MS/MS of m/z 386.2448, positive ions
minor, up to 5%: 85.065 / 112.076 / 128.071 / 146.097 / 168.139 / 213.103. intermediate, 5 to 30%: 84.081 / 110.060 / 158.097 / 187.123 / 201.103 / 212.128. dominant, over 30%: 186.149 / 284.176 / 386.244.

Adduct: [M+H]+
Neutral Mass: 385.2365
Formula: C22H31N3O3
Fragments: 284.176 C17H22N3O+; 186.149 C10H20NO2+; 158.097 C11H12N+
Diagnostic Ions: 84.081 = tetrahydropyridinium (piperidine type)
Rdbe: 9
Groups: urea, benzene ring, indole, piperidine
Smiles: Cc1cccc2[nH]cc(CCNC(=O)N3CCC(OCC4CCCO4)CC3)c12
Instrument: Bruker timsTOF Pro 2
Collision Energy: 20 eV
Ccs: 187.5
